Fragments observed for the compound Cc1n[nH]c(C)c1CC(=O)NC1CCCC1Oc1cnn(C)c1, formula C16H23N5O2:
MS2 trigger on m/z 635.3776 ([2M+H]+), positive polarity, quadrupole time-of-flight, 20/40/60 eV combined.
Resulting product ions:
<peaks>
(318.1931, 100) [C16H24N5O2+];
(182.1293, 12) [C9H16N3O+];
(84.0814, 11) [C5H10N+];
(109.0765, 10) [C6H9N2+];
(220.1450, 6) [C12H18N3O+];
(137.0713, 3) [C7H9N2O+]
</peaks>
